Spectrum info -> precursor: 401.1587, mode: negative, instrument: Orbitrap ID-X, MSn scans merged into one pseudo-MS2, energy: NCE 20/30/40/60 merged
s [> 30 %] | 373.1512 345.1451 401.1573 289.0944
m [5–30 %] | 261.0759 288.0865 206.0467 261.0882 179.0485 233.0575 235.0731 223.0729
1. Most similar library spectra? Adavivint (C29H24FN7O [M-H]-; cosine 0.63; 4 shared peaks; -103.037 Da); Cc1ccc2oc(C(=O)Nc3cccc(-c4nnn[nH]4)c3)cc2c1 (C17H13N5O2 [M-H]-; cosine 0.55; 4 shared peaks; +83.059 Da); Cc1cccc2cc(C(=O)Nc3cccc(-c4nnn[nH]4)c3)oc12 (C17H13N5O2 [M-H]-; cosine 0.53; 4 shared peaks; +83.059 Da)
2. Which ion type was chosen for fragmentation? [M-H]-
3. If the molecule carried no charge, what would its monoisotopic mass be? 402.1665
4. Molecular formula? C19H18N10O
5. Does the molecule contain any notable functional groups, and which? benzene ring; pyrazole; pyrimidine
6. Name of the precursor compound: GCN2-IN-1
7. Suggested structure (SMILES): c12nc(Nc3cnn(C4CCOCC4)c3)ncc1nnn2-c1ccc2cn[nH]c2c1
